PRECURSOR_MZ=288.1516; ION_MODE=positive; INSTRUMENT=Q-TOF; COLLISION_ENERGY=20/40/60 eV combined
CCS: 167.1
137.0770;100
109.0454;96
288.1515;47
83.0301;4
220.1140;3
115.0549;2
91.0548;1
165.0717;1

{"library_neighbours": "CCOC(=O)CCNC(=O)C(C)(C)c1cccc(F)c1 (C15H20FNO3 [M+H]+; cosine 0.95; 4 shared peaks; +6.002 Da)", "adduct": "[M+H]+", "formula": "C16H18FN3O", "fragments": "220.1140 C13H15FNO+; 137.0770 C9H10F+; 109.0454 C7H6F+", "diagnostic_ions": "109.0454 = fluorobenzyl", "name": "2-(2-fluorophenyl)-1-[3-(1H-imidazol-1-yl)azetidin-1-yl]-2-methylpropan-1-one", "smiles": "c1(F)ccccc1C(C)(C)C(=O)N1CC(n2ccnc2)C1"}
